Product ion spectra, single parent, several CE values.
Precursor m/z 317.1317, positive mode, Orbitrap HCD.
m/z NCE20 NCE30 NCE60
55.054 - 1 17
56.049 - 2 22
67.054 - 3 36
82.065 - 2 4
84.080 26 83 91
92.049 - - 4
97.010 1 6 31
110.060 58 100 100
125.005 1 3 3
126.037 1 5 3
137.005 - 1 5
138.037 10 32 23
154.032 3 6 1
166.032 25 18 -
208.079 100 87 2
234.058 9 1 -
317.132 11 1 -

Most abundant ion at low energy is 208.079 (C11H14NOS+); at high energy it is 110.060 (C6H8NO+).
{"adduct": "[M+H]+", "fragments": "208.079 C11H14NOS+, 166.032 C8H8NOS+, 138.037 C7H8NS+, 110.060 C6H8NO+, 97.010 C5H5S+, 84.080 C5H10N+, 67.054 C5H7+, 56.049 C3H6N+", "formula": "C17H20N2O2S", "smiles": "Cc1cccc(OC2CCN(C(=O)Cc3cccs3)CC2)n1"}
